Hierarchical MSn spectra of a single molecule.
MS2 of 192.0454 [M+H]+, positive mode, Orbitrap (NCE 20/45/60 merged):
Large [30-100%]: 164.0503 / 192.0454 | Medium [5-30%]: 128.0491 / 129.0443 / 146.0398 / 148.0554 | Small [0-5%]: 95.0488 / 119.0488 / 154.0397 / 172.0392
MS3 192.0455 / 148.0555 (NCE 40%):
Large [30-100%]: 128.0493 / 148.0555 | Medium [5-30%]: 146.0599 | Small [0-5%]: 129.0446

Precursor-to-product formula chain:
C10H7FNO2+, minus CO2 gives C9H7FN+
FORMULA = C10H6FNO2
SMILES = O=C(O)c1cnc2c(F)cccc2c1
